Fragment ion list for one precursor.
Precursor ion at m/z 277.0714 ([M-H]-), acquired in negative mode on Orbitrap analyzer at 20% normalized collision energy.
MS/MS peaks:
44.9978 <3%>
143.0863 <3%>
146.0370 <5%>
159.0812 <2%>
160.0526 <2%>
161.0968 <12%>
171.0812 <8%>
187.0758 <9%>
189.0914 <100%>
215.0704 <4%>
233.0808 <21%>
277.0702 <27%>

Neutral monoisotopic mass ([M-H]-): 277.0714 + 1.0073 = 278.0787 Da
Tolerance 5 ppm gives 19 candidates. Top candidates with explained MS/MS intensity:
C14H14O6 -1.3 ppm, 100%
C6H17F2N4O2PS +3.2 ppm, 98%
C15H15FO2S +3.6 ppm, 98%
Under C14H14O6, m/z 215.0704 reads as C13H11O3-; under C15H15FO2S it has no valid formula.
Of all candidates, C14H14O6 explains the product ions best (-1.3 ppm, RDBE 8).
Observed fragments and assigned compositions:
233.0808 C13H13O4-, loss of carbon dioxide (CO2)
189.0914 C12H13O2-, loss of C2O4
187.0758 C12H11O2-, loss of C2H2O4
171.0812 C12H11O-, loss of C2H2O5
161.0968 C11H13O-, loss of C3O5
Assign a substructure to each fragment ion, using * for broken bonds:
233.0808 *C1=COC2OC3C(CC)C(=O)OC34C=CC1C24
It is beta-Dihydroplumericinic acid, C14H14O6; SMILES string CCC1C(=O)OC23C=CC4C(C(=O)O)=COC(OC12)C43.
Caveat: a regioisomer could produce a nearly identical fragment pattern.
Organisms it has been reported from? Himatanthus phagedaenicus
